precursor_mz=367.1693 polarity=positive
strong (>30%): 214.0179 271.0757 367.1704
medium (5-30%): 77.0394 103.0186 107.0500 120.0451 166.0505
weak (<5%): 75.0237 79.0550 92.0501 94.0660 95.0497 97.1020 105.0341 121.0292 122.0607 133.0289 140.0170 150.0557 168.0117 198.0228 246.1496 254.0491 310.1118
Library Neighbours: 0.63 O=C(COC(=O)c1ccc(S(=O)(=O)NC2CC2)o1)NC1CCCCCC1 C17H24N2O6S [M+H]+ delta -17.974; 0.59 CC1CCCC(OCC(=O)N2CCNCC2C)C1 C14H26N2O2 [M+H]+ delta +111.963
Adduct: [M+H]+
Formula: C18H26N2O4S
Fragments: 271.0757 C11H15N2O4S+; 214.0179 C8H8NO4S+; 103.0186 C7H3O+
Diagnostic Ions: 77.0394 = phenyl
Smiles: CC1(C)CCCC1NC(=O)c1ccc(OC)c(S(=O)(=O)NC2CC2)c1
Instrument: Bruker timsTOF Pro 2
Collision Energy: 20/40/60 eV combined
Ccs: 192.8
